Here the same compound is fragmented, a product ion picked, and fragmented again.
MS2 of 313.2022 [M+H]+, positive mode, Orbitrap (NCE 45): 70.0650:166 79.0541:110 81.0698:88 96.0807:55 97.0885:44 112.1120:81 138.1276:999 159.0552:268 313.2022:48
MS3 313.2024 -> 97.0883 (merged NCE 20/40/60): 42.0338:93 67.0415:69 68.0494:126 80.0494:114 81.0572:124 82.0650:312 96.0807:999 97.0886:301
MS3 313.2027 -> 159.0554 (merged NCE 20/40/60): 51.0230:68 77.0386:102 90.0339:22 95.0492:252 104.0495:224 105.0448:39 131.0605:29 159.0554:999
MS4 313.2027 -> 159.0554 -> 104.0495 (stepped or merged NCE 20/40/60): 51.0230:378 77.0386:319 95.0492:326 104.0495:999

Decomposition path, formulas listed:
C18H25N4O+ -(C12H14N3O)-> C6H11N+
C18H25N4O+ -(C9H18N2)-> C9H7N2O+ -(C2HNO)-> C7H6N+
Q: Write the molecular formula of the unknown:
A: C18H24N4O
Q: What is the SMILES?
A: CN1C2CCCC1CC(NC(=O)c1nn(C)c3ccccc13)C2
Q: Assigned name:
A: exo-Granisetron
